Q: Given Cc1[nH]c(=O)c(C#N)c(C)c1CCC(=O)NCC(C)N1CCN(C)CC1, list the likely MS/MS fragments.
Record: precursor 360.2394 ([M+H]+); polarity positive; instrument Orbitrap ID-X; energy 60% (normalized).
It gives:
Large (over 30%) at m/z 58.065, 161.071.
Medium (5 to 30%) at m/z 100.076, 101.107.
Small (up to 5%) at m/z 133.076, 203.082.
